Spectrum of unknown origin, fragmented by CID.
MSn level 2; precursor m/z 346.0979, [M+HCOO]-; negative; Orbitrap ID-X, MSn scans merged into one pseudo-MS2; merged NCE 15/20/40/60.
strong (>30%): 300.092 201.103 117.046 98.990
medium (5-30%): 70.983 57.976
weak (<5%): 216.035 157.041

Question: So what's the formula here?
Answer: C14H15N5OS
Question: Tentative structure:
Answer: CC(C)CC(=O)Nc1cccc(-c2nn3cnnc3s2)c1
